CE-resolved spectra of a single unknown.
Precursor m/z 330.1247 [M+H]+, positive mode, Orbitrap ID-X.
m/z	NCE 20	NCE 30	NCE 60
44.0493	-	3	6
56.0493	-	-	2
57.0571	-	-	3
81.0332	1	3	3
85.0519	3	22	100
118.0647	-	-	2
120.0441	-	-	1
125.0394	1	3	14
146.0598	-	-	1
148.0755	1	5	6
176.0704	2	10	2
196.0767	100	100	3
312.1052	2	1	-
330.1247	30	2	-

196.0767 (C10H11FNO2+) dominates at low energy and 85.0519 (C4H7NO+) at high energy.
Question: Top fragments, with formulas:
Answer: 196.0767 C10H11FNO2+, 125.0394 C7H6FO+, 85.0519 C4H7NO+
Question: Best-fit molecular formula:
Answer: C17H16FN3O3
Question: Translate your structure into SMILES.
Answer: O=C(COc1ccccc1F)NCCn1cc(-c2ccoc2)cn1
